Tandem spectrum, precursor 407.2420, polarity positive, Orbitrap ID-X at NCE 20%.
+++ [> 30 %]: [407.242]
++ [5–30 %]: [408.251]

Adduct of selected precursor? [M]+. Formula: C22H29N7O.
